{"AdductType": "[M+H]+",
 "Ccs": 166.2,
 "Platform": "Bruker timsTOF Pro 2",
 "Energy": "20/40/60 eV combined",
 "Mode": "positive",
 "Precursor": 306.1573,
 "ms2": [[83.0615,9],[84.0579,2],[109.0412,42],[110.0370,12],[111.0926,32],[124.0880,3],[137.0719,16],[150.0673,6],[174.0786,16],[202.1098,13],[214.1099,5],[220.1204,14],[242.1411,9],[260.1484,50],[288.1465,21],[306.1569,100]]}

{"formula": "C14H19N5O3", "smiles": "CCn1nc(C)cc1C(=O)Nc1ccn(C(C)(C)C(=O)O)n1"}
